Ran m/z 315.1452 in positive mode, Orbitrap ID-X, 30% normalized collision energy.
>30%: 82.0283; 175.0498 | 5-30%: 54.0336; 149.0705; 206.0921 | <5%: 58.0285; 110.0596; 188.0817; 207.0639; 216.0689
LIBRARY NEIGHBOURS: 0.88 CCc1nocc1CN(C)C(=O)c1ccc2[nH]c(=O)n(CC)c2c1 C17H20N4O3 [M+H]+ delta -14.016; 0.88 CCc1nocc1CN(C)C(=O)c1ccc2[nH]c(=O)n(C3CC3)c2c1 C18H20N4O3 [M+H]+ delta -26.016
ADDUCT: [M+H]+
FORMULA: C16H18N4O3
PRECURSOR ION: C16H19N4O3+
FRAGMENTS: 206.0921 C10H12N3O2+; 175.0498 C9H7N2O2+; 149.0705 C8H9N2O+; 82.0283 C4H4NO+; 54.0336 C3H4N+
GROUPS: amide, benzene ring, imidazole
SMILES: CCc1nocc1CN(C)C(=O)c1ccc2[nH]c(=O)n(C)c2c1
NAME: N-[(3-ethyl-1,2-oxazol-4-yl)methyl]-N,3-dimethyl-2-oxo-2,3-dihydro-1H-1,3-benzodiazole-5-carboxamide
